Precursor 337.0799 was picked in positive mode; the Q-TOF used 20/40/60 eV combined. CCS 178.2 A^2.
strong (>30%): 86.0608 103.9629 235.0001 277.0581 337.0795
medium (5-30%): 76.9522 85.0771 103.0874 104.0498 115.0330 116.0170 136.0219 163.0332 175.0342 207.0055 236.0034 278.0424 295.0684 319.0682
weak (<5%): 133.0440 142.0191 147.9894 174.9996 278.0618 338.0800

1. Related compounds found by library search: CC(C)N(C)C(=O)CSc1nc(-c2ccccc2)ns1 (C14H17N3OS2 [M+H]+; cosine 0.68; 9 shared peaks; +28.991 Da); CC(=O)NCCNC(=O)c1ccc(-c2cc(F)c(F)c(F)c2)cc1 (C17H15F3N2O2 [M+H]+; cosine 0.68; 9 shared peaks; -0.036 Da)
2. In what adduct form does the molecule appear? [M+H]+
3. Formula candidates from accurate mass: C9H20O11S (0.0 ppm), C13H12F4N2O4 (-2.1 ppm), C14H16N4O2S2 (+3.4 ppm); 110 CHNOPSFCl formulas within 10 ppm
4. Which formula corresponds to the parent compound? C14H16N4O2S2
5. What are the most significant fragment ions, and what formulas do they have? 278.0424 C12H12N3OS2+; 277.0581 C12H13N4S2+; 235.0001 C10H7N2OS2+; 116.0170 C4H6NOS+; 86.0608 C4H8NO+
6. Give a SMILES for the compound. CC(=O)NCCNC(=O)CSc1nc(-c2ccccc2)ns1
